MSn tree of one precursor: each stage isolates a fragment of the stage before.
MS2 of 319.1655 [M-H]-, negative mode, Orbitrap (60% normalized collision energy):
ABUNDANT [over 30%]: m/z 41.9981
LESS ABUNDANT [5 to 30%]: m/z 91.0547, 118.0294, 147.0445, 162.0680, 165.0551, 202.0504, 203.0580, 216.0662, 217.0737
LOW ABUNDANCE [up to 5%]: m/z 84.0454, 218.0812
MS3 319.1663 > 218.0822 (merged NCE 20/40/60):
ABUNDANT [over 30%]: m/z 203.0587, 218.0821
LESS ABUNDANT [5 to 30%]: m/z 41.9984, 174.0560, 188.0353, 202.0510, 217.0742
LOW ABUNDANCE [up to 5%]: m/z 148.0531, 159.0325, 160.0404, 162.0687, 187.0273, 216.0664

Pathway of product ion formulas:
C17H23N2O4- -(C5H11NO)-> C12H12NO3-
- Best-fit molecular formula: C17H24N2O4
- Structure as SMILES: C=CCc1cc(C(=O)NCCCC(=O)NC)cc(OC)c1OC
